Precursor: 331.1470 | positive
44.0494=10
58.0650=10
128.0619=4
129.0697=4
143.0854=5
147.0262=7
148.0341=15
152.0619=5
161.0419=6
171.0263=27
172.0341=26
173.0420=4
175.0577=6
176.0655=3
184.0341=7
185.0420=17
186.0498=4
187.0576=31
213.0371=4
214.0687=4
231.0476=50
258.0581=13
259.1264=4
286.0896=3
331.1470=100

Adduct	[M+H]+
Formula	C18H22N2O2S
Precursor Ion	C18H23N2O2S+
Diagnostic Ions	58.0650 = dimethyliminium
Groups	ester, tertiary amine, nitrile, benzene ring, thiophene
Smiles	CCOC(=O)C(C#N)(CCN(C)C)c1csc2ccc(C)cc12
Instrument	Orbitrap ID-X, MSn scans merged into one pseudo-MS2
Collision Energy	stepped or merged NCE 20/30/40/45/60
